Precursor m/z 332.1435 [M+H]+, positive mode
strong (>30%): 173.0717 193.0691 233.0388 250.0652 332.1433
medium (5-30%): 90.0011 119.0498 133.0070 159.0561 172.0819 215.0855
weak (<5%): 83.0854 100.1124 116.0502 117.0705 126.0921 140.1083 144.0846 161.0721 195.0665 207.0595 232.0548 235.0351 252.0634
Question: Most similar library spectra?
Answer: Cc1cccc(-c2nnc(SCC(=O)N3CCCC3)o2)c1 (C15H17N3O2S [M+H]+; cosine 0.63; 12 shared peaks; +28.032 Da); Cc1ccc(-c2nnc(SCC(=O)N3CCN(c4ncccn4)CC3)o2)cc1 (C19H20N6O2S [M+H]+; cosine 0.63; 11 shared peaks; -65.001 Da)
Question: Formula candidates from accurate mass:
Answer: C17H21N3O2S (+2.3 ppm), C10H24ClFN5O2P (+6.7 ppm), C10H18FN9OS (+7.0 ppm); 55 CHNOPSFCl formulas within 10 ppm
Question: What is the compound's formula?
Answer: C17H21N3O2S
Question: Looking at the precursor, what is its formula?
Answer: C17H22N3O2S+
Question: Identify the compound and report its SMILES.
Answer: Cc1ccccc1-c1nnc(SCC(=O)NC2CCCCC2)o1
Question: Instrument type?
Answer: Bruker timsTOF Pro 2
Question: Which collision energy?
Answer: 20 eV
Question: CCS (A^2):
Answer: 187.0
